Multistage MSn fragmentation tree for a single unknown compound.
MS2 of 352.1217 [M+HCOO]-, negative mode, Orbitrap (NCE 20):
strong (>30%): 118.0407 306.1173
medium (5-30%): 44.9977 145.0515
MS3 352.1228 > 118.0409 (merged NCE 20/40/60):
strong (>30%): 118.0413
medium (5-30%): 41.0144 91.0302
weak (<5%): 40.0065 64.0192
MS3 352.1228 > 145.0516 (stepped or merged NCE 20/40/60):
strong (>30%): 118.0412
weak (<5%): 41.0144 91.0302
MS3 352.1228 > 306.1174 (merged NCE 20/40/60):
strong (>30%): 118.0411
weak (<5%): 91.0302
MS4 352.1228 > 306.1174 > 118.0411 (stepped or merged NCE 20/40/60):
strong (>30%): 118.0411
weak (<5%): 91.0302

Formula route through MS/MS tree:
C15H16F2N5O3- -(C8H11F2NO3)-> C7H5N4-
C15H16F2N5O3- -(CH2O2)-> C14H14F2N5O-
1. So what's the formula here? C14H15F2N5O
2. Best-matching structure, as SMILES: O=C(NC1CCC(F)(F)CC1)c1cccnc1-n1cncn1
3. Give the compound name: N-(4,4-difluorocyclohexyl)-2-(1H-1,2,4-triazol-1-yl)pyridine-3-carboxamide
